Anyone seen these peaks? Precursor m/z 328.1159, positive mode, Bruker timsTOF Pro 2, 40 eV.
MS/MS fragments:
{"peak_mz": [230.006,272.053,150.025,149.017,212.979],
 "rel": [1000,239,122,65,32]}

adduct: [M+H]+
formula: C14H21N3O2S2
groups: sulfonamide, thioether, benzene ring, imidazole
name: 2-(butan-2-ylsulfanyl)-1-propyl-1H-1,3-benzodiazole-5-sulfonamide
smiles: CCCn1c(SC(C)CC)nc2cc(S(N)(=O)=O)ccc21
